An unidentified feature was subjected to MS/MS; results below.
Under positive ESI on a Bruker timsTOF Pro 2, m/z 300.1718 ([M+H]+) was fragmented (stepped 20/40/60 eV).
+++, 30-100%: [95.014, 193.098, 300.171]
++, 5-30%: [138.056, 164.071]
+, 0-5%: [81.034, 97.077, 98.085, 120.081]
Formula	C17H21N3O2
Smiles	Cc1cccc(CCN2CCN(C(=O)c3ccco3)CC2)n1
